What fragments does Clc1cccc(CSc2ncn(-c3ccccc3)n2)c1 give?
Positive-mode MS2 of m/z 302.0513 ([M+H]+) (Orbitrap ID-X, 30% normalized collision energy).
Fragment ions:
- BIG PEAKS (> 30 %): 62.0181; 125.0147 [C7H6Cl+]; 302.0515 [C15H13ClN3S+]
- MID-SIZE PEAKS (5–30 %): 177.0349 [C8H7N3S+]; 179.9533
- SMALL PEAKS (≤ 5 %): 45.9869 [CH2S+]; 46.9947 [CH3S+]; 61.0102
